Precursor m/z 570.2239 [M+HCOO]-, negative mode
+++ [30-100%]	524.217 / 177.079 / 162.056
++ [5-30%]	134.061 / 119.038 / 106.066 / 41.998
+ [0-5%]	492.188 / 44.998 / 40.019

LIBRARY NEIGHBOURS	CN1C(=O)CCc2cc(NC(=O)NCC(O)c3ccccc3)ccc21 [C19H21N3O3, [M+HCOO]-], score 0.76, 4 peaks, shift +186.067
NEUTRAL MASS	525.2264
FORMULA	C31H31N3O5
FRAGMENTS	524.217 C31H30N3O5-, 177.079 C10H11NO2-, 162.056 C9H8NO2-, 134.061 C8H8NO-, 106.066 C7H8N-
SMILES	c1(C)cc(NC(C)=O)cc(C)c1OCc1cc(C2Nc3ccccc3C(=O)N2Cc2ccco2)ccc1OC
INSTRUMENT	Orbitrap ID-X, MSn scans merged into one pseudo-MS2
COLLISION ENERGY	merged NCE 15/20/40/60
